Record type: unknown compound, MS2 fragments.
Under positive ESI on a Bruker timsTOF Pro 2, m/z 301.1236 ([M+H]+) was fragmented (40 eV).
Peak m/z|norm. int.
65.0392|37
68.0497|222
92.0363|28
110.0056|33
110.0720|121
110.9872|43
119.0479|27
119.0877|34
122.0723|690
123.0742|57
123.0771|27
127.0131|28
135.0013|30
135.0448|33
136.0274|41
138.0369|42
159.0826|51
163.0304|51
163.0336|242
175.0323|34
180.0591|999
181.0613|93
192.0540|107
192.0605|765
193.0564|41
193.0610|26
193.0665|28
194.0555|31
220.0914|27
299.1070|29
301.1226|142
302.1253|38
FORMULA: C14H16N6S
SMILES: CCc1nc(NCc2nc(C3CC3)n[nH]2)c2ccsc2n1
